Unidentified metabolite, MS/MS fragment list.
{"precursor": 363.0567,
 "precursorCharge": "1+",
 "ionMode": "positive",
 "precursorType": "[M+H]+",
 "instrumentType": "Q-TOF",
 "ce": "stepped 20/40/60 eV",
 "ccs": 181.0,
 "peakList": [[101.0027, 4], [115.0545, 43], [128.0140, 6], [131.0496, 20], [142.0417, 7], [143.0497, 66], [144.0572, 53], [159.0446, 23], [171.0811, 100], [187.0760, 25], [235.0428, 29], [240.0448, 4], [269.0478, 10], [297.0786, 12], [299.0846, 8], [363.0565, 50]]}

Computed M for [M+H]+: 363.0567 - 1.0073 = 362.0494
Formula: C17H15ClN2O3S, +0.6 ppm, RDBE 11 (one of 159 candidates at 10 ppm).
Fragments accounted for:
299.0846 C16H15N2O2S+, loss of CHClO
235.0428 C12H11O3S+, loss of C5H5ClN2
171.0811 C12H11O+, loss of C5H5ClN2O2S
143.0497 C10H7O+, loss of C7H9ClN2O2S
115.0545 C9H7+, loss of C8H9ClN2O3S
Q: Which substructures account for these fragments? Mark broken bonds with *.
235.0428 *S(=O)(=O)c1ccc2cc(OCC)ccc2c1
171.0811 *c1ccc2cc(OCC)ccc2c1
143.0497 *Oc1ccc2cc(*)ccc2c1
Correct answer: CCOc1ccc2cc(S(=O)(=O)Nc3ccc(Cl)cn3)ccc2c1 with formula C17H15ClN2O3S
